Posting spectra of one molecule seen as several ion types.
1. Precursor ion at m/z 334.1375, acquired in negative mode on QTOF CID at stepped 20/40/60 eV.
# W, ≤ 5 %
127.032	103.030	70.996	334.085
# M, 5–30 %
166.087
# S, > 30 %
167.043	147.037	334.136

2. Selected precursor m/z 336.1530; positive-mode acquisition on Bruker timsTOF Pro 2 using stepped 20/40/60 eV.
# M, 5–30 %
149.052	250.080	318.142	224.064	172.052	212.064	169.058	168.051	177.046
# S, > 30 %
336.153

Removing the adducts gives 335.1448 from 334.1375 as [M-H]-, 335.1457 from 336.1530 as [M+H]+.
Formula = C17H19F2N3O2
Fragments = from the [M-H]- precursor, 167.043 C8H5F2N2-, 166.087 C9H12NO2-, 147.037 C8H4FN2-
Smiles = n12ccccc1nc(C(F)F)c2C(=O)NCC1(C2(O)CCC2)CC1
